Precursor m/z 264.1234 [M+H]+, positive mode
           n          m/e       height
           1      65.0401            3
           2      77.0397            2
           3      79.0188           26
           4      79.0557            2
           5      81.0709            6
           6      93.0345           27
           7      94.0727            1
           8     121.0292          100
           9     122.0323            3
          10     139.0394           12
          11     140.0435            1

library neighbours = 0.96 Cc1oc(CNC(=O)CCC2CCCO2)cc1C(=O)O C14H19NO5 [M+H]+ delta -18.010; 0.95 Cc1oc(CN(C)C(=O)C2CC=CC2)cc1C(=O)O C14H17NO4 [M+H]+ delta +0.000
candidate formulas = C14H17NO4 (+1.4 ppm), C8H18N5O3P (+5.3 ppm), C7H14FN7O3 (+7.3 ppm), C12H14FN5O (-8.0 ppm); 14 CHNOPSFCl formulas within 10 ppm
formula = C14H17NO4
precursor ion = C14H18NO4+
smiles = C1C=CCCC1C(=O)NCc1cc(C(=O)O)c(C)o1
name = 5-{[(cyclohex-3-en-1-yl)formamido]methyl}-2-methylfuran-3-carboxylic acid
instrument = Bruker timsTOF Pro 2
collision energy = 60 eV
ccs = 165.9
